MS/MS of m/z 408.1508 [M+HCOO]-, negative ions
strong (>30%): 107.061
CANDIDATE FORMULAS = C17H22FN5OS (-0.9 ppm), C15H25NO9 (-0.9 ppm), C16H21N5O5 (-4.6 ppm), C19H25NO4S (+6.0 ppm), C10H27Cl2N7O3 (-7.3 ppm); 71 CHNOPSFCl formulas within 10 ppm
FORMULA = C17H22FN5OS
SMILES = C(c1csc(C)n1)N1CC(F)CC1CNC(=O)Nc1cncc(C)c1
INSTRUMENT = Bruker timsTOF Pro 2
COLLISION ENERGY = 40 eV
CCS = 200.3
